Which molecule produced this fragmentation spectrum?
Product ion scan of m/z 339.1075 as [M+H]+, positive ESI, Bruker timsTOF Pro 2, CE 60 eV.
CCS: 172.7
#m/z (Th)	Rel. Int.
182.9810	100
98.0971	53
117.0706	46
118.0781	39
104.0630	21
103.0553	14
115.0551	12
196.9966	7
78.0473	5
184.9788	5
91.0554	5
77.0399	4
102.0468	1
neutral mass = 338.0994
precursor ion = C16H24BrN2O+
fragments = 196.9966 C9H10Br+, 182.9810 C8H8Br+, 118.0781 C9H10+, 117.0706 C9H9+, 115.0551 C9H7+, 104.0630 C8H8+, 103.0553 C8H7+, 98.0971 C6H12N+
formula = C16H23BrN2O
groups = amide, primary amine, benzene ring, piperidine, aryl bromide
smiles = Cc1cc(CCC(=O)N2CCC(N)CC2C)ccc1Br
name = 1-(4-amino-2-methylpiperidin-1-yl)-3-(4-bromo-3-methylphenyl)propan-1-one
